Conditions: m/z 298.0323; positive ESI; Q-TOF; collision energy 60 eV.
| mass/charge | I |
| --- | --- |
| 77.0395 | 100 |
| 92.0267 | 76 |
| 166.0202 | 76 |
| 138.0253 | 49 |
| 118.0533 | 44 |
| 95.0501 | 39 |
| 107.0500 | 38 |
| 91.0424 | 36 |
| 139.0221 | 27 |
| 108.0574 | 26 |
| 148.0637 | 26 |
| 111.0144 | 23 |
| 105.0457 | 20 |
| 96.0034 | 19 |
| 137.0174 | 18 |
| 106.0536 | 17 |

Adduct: [M+H]+
Formula: C11H11N3O3S2
Fragments: 107.0500 C7H7O+; 95.0501 C6H7O+; 91.0424 C6H5N+; 77.0395 C6H5+
Groups: carboxylic acid, methoxy, aniline nitrogen, thioether, benzene ring
Smiles: COc1cccc(Nc2nnc(SCC(=O)O)s2)c1
